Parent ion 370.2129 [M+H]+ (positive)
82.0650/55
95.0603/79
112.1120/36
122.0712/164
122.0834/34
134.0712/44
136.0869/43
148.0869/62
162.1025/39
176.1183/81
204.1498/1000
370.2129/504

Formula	C21H27N3O3
Fragments	204.1498 C12H18N3+; 176.1183 C10H14N3+; 148.0869 C8H10N3+; 122.0712 C6H8N3+; 95.0603 C5H7N2+
Rdbe	10
Smiles	c1cc(N2CCC(CCOc3ccc(C(=O)OCC)cc3)CC2)nnc1C
Name	Pirodavir
Instrument	Orbitrap ID-X
Collision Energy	NCE 20/45/60 merged
